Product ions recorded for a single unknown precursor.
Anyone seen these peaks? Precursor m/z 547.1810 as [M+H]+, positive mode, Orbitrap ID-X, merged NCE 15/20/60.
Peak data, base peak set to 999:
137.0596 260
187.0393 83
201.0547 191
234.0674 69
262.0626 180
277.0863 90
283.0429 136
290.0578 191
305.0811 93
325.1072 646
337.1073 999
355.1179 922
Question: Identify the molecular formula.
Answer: C27H30O12
Question: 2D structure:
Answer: c1c(C=CC(=O)OC2CC(O)(C(=O)O)CC(O)C2O)cc(OC)c2c1C(CO)C(c1ccc(O)c(OC)c1)O2
